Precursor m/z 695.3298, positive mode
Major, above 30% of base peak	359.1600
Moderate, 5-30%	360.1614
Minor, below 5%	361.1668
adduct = [2M+Na]+
formula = C18H20N6O
precursor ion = C36H40N12NaO2+
fragments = 359.1600 C18H20N6NaO+
instrument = Bruker timsTOF Pro 2
collision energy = 40 eV
ccs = 259.2
